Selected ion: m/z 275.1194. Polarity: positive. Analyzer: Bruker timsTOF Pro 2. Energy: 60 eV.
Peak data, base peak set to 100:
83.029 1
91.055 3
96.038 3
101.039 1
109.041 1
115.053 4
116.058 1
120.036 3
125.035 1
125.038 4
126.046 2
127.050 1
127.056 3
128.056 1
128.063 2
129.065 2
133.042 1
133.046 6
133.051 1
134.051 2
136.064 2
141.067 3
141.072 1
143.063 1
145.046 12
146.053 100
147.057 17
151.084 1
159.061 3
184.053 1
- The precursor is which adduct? [M+H-CH3OH]+
- For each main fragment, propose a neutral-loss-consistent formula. 146.053 C10H7F+, 145.046 C10H6F+, 133.046 C9H6F+, 125.038 C10H5+, 115.053 C9H7+
- What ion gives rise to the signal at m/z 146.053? C10H7F+
- What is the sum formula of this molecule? C16H19FN2O3
- IHD? 8
- Please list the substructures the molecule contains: ester, methoxy, urea, benzene ring, aryl fluoride
- Give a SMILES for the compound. COC(=O)CCNC(=O)N1CC=C(c2ccc(F)cc2)CC1
- Library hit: methyl 3-{[4-(4-fluorophenyl)-1,2,3,6-tetrahydropyridine-1-carbonyl]amino}propanoate
